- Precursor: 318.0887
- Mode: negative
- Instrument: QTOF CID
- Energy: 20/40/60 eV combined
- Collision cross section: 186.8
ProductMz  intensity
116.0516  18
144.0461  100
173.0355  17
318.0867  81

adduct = [M-H]-
candidate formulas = C18H13N3O3 (+0.9 ppm), C12H19Cl2N5O (-2.2 ppm), C12H14N7O2P (+4.1 ppm), C12H24Cl2FNOS (+6.3 ppm), C18H13F4N (-7.6 ppm); 63 CHNOPSFCl formulas within 10 ppm
formula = C18H13N3O3
groups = amide, benzene ring, pyridine
smiles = Cc1nc2cc(NC(=O)c3cc(=O)[nH]c4ccccc34)ccc2o1
